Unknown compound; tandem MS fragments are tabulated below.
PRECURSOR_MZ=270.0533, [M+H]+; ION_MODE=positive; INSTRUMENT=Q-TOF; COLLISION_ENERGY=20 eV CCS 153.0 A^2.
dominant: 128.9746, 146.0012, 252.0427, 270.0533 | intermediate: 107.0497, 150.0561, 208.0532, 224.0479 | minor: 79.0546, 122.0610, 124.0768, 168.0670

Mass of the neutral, [M+H]+ basis: 270.0533 - 1.0073 = 269.0460 Da
Formula: C12H12ClNO4, +2.0 ppm, RDBE 7 (one of 35 candidates at 10 ppm).
MS2 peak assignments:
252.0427 C12H11ClNO3+, loss of water (H2O)
224.0479 C11H11ClNO2+, loss of formic acid (or H2O + CO) (CH2O2)
208.0532 C11H11ClNO+, loss of CH2O3
146.0012 C5H5ClNO2+, loss of C7H8O2
128.9746 C5H2ClO2+, loss of C7H11NO2
Portions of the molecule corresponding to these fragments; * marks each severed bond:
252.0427 *C(=O)C1CC2CCC1N2C(=O)c1ccc(Cl)o1
224.0479 *C1CC2CCC1N2C(=O)c1ccc(Cl)o1
146.0012 *N(*)C(=O)c1ccc(Cl)o1
128.9746 *C(=O)c1ccc(Cl)o1
The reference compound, O=C(O)C1CC2CCC1N2C(=O)c1ccc(Cl)o1, has the formula C12H12ClNO4.
